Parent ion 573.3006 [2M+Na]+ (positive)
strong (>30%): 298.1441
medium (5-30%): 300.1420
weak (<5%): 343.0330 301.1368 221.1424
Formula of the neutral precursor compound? C13H25NO3S
Which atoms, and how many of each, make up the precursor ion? C26H50N2NaO6S2+
Which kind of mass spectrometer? Bruker timsTOF Pro 2
CE: 40 eV
CCS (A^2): 241.8
